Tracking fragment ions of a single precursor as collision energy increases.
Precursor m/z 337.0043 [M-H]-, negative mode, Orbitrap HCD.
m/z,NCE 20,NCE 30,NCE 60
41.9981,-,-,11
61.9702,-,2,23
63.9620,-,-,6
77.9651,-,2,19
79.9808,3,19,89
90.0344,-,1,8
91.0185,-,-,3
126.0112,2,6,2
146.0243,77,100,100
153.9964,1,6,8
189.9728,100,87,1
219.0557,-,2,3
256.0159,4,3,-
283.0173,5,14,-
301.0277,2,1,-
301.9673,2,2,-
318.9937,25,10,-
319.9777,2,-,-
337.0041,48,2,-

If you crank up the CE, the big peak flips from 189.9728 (C6H5ClNO2S-) to 146.0243 (C8H4NO2-).
FRAGMENTS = 318.9937 C14H8ClN2O3S-, 283.0173 C14H7N2O3S-, 189.9728 C6H5ClNO2S-, 146.0243 C8H4NO2-, 79.9808 H2NO2S-, 77.9651 NO2S-, 61.9702 NOS-, 41.9981 CNO-
FORMULA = C14H11ClN2O4S
NAME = chlorthalidone
SMILES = S(N)(=O)(=O)c1cc(C2(O)NC(=O)c3ccccc32)ccc1Cl
